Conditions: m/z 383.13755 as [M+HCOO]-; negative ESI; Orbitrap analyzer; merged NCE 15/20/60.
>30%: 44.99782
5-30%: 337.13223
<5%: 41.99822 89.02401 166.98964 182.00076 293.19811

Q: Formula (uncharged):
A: C17H23ClN2O3
Q: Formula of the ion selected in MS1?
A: C18H24ClN2O5-
Q: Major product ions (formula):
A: 337.13223 C17H22ClN2O3-
Q: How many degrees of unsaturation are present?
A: 7
Q: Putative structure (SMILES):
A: C(N)(=O)c1cc(Cl)ccc1OCC(=O)N(C(C)C)C1CCCC1
